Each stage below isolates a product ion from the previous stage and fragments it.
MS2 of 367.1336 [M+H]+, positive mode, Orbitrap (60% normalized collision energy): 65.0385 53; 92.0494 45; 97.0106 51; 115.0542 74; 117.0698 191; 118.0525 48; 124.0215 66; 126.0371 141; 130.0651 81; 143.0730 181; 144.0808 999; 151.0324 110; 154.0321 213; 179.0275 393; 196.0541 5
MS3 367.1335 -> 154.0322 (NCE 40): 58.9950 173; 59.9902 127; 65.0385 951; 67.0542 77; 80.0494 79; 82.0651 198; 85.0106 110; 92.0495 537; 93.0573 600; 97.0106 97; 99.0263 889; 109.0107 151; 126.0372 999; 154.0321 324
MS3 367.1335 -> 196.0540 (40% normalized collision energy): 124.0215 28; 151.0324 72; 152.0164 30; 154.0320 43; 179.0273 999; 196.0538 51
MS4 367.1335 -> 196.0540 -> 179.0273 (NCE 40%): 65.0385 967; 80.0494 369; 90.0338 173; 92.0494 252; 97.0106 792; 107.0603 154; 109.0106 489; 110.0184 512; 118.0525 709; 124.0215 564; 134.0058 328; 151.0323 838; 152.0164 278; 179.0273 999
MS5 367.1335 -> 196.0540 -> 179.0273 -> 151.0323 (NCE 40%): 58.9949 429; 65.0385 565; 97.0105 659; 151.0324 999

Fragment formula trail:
C18H19N6OS+ -(C11H11N5)-> C7H8NOS+
Formula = C18H18N6OS
Smiles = Cc1sc(-n2cnnn2)c(C(=O)NCCc2c[nH]c3ccccc23)c1C
